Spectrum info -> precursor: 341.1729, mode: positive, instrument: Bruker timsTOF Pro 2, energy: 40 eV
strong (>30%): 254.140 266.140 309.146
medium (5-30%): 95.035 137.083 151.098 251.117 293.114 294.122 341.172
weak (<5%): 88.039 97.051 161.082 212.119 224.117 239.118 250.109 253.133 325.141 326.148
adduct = [M+H]+
formula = C17H20N6O2
fragments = 309.146 C16H17N6O+; 266.140 C15H16N5+; 254.140 C14H16N5+
neutral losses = CH4O (methanol) to 309.146
rdbe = 11
groups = methoxy; aniline nitrogen; carbamate; benzene ring; pyrimidine
smiles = COC(=O)NCc1ccc(Nc2cc(C(C)C)nc3ncnn23)cc1
